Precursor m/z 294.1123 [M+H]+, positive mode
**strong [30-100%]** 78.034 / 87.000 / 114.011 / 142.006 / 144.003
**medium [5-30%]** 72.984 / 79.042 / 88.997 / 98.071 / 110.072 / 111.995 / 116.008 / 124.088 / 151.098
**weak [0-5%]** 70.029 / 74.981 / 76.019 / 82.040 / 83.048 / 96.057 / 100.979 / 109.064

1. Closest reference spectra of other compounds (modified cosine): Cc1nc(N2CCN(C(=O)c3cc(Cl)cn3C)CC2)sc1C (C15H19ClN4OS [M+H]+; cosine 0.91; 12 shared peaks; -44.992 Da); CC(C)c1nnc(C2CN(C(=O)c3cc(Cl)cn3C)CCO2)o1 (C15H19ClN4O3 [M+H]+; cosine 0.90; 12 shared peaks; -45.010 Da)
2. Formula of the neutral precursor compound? C13H16ClN5O
3. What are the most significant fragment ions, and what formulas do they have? 142.006 C6H5ClNO+, 124.088 C6H10N3+, 114.011 C5H5ClN+, 79.042 C5H5N+, 78.034 C5H4N+
4. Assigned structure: CCc1nnc2n1CCN(C(=O)c1cc(Cl)cn1C)C2
5. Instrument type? Bruker timsTOF Pro 2
6. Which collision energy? 60 eV
7. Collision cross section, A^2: 170.2
